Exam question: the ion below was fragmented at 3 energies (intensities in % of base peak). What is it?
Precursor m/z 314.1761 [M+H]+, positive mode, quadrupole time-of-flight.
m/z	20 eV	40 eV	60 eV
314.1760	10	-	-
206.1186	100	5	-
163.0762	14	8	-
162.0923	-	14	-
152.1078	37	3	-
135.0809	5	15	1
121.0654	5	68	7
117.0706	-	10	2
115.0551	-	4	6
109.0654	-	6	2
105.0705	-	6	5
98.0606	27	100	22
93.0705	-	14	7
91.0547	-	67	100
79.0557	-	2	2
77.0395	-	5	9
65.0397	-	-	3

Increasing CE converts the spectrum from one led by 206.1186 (C12H16NO2+) to one led by 91.0547 (C7H7+).
FRAGMENTS: 206.1186 C12H16NO2+; 163.0762 C10H11O2+; 162.0923 C10H12NO+; 152.1078 C9H14NO+; 135.0809 C9H11O+; 121.0654 C8H9O+; 98.0606 C5H8NO+; 93.0705 C7H9+
FORMULA: C19H23NO3
SMILES: Cc1ccc(OCCNC(=O)CCOc2cccc(C)c2)cc1
NAME: 3-(3-methylphenoxy)-N-[2-(4-methylphenoxy)ethyl]propanamide
